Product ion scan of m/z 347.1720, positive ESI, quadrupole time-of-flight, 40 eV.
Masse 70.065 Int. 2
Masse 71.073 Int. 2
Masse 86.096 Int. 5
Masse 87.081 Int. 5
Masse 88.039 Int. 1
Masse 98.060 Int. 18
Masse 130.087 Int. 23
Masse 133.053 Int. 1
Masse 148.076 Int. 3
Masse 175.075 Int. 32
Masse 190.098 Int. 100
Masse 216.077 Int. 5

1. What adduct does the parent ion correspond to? [M+H]+
2. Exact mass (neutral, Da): 346.1641
3. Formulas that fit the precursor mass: C17H22N4O4 (+1.8 ppm), C20H21F3N2 (-2.8 ppm), C19H29Cl2F (+4.9 ppm), C22H22N2O2 (-9.8 ppm); 53 CHNOPSFCl formulas within 10 ppm
4. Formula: C17H22N4O4
5. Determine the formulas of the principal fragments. 190.098 C10H12N3O+; 130.087 C6H12NO2+; 98.060 C5H8NO+
6. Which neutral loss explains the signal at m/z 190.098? C7H11NO3
7. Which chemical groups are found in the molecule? amide, methoxy, carbamate, benzene ring, pyrazole
8. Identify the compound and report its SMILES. COC(=O)NC(C(=O)Nc1cc(-c2ccccc2OC)n[nH]1)C(C)C
